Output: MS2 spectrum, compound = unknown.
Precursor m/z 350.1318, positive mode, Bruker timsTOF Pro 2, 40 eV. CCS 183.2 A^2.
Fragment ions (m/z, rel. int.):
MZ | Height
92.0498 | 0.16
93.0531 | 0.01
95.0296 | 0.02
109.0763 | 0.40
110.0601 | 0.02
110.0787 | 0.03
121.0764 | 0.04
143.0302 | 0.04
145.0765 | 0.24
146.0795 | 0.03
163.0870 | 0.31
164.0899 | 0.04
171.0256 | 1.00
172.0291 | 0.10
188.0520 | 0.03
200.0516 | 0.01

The [M+H]+ assignment implies a neutral mass of 350.1318 - 1.0073 = 349.1245 Da.
Searched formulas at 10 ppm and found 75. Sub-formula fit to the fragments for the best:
C10H17F2N9OS +0.1 ppm, 100%
C14H18F3N3O4 -1.2 ppm, 100%
C17H17F2N3O3 +2.1 ppm, 100%
Fragments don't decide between C17H17F2N3O3 and C14H18F3N3O4 here. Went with C17H17F2N3O3 (+2.1 ppm, RDBE 10).
Annotated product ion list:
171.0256 C8H5F2O2+, loss of C9H13N3O
163.0870 C9H11N2O+, loss of C8H7F2NO2
145.0765 C9H9N2+, loss of C8H9F2NO3
143.0302 C7H5F2O+, loss of C10H13N3O2
121.0764 C7H9N2+, loss of C10H9F2NO3
109.0763 C6H9N2+, loss of C11H9F2NO3
92.0498 C6H6N+, loss of C11H12F2N2O3
Which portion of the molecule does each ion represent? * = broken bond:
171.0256 *C(=O)c1cccc(OC(F)F)c1
163.0870 *CCC(=O)Nc1cccc(C)n1
143.0302 *c1cccc(OC(F)F)c1
109.0763 *Nc1cccc(C)n1
Verdict: 3-{[3-(difluoromethoxy)phenyl]formamido}-N-(6-methylpyridin-2-yl)propanamide, formula C17H17F2N3O3, SMILES Cc1cccc(NC(=O)CCNC(=O)c2cccc(OC(F)F)c2)n1.
